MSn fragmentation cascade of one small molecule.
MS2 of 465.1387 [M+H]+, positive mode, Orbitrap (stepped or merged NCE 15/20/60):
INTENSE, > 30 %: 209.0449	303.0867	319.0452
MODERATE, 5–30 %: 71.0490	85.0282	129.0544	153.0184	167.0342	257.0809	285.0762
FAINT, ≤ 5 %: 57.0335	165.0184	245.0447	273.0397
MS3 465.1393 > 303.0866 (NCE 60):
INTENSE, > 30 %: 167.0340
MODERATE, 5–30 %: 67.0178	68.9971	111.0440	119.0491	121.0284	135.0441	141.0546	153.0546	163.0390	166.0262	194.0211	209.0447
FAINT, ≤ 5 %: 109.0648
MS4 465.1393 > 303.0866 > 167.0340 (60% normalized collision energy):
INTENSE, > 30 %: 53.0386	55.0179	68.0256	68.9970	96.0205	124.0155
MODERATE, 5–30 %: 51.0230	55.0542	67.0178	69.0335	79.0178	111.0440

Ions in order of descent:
C22H25O11+ -(C6H10O5)-> C16H15O6+ -(C8H8O2)-> C8H7O4+
Q: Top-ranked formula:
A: C22H24O11
Q: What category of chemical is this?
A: Organooxygen compounds / Carbohydrates and carbohydrate conjugates
Q: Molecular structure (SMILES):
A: COc1cc(O)c2c(=O)cc(C3(O)C=CC(OC4OC(CO)C(O)C(O)C4O)C=C3)oc2c1
